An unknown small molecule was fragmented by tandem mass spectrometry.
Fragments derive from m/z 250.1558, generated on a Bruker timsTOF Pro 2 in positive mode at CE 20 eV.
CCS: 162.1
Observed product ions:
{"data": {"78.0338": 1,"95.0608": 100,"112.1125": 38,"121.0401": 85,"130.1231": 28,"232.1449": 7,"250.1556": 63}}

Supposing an [M+H]+ ion, M works out to 250.1558 - 1.0073 = 249.1485 Da.
Neutral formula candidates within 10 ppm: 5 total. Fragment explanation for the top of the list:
C10H20FN3O3 -1.4 ppm, 25%
C13H19N3O2 +3.2 ppm, 100%
C8H20ClN7 +6.6 ppm, 48%
The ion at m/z 232.1449 discriminates the candidates: C13H19N3O2 gives C13H18N3O+, while C8H20ClN7 offers no subformula.
Going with C13H19N3O2 here - most fragments fit it, +3.2 ppm off, RDBE 6.
Product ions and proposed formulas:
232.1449 C13H18N3O+, loss of water (H2O)
130.1231 C7H16NO+, loss of C6H4N2O
121.0401 C6H5N2O+, loss of C7H15NO
112.1125 C7H14N+, loss of C6H6N2O2
95.0608 C5H7N2+, loss of C8H13NO2
With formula C13H19N3O2, the structure that explains the spectrum is O=C(NCC1(O)CCCCC1)Nc1ccncc1.
